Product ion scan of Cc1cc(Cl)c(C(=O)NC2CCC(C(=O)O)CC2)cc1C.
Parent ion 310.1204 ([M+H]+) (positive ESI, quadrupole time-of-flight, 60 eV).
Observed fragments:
strong (>30%): 77.039 [C6H5+] 103.055 [C8H7+] 139.032 [C8H8Cl+] 167.027 [C9H8ClO+]
medium (5-30%): 79.055 [C6H7+] 81.070 [C6H9+] 91.055 [C7H7+] 102.047 [C8H6+] 105.070 [C8H9+] 141.047 [C8H10Cl+]
weak (<5%): 99.000 125.015 [C7H6Cl+] 137.016 [C8H6Cl+]
